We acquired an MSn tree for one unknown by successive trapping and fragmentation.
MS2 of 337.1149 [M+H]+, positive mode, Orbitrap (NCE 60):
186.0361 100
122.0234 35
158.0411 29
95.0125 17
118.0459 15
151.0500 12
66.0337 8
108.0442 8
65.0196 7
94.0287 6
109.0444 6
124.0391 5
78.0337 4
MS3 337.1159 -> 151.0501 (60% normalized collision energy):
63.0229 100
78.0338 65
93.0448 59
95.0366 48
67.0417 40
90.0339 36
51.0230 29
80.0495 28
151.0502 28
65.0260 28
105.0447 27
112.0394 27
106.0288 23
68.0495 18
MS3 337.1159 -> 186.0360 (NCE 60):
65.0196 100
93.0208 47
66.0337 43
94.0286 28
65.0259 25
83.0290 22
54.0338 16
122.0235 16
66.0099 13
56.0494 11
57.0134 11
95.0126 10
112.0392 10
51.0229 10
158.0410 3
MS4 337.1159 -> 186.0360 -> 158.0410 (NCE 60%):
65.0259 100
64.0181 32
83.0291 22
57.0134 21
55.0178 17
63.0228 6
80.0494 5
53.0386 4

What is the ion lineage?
C17H16F3N2O2+ -(C10H9F3)-> C7H7N2O2+
C17H16F3N2O2+ -(C9H10FN)-> C8H6F2NO2+ -(CO)-> C7H6F2NO+
FORMULA: C17H15F3N2O2
SMILES: O=C(c1ccc(OCC(F)F)nc1)N1CCC1c1cccc(F)c1
